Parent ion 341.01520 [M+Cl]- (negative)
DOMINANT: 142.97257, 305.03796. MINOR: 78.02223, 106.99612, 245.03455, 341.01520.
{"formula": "C12H11ClN6S", "fragments": "305.03796 C12H10ClN6S-, 142.97257 C6H4ClS-", "groups": "thioether, benzene ring, aryl chloride", "smiles": "n12nnnc1ccc(NCCSc1ccc(Cl)cc1)n2", "instrument": "Orbitrap ID-X, MSn scans merged into one pseudo-MS2", "collision_energy": "stepped or merged NCE 15/20/40/60"}
